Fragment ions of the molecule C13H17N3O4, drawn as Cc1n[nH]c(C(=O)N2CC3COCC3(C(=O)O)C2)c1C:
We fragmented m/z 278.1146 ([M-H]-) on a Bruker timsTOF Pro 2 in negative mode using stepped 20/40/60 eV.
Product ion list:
strong (>30%): 204.1144 [C11H14N3O-] 234.1251 [C12H16N3O2-] 278.1151 [C13H16N3O4-]
medium (5-30%): 95.0619 [C5H7N2-] 138.0672 [C6H8N3O-]
